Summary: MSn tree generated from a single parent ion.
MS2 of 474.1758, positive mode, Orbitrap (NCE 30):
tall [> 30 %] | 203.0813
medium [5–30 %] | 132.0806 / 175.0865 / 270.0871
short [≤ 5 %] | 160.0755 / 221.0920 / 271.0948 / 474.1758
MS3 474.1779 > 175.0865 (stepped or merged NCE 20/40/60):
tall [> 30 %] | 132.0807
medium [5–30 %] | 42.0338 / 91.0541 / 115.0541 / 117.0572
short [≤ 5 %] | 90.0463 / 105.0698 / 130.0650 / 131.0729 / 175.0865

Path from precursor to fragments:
C25H24N5O5+ -(C15H13N3O4)-> C10H11N2O+
{"adduct": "[M+H]+", "formula": "C25H23N5O5", "smiles": "Cc1cc(-c2cc(C(=O)NCc3cccc(C4(C)NC(=O)NC4=O)c3)c3c(C)noc3n2)c(C)o1"}
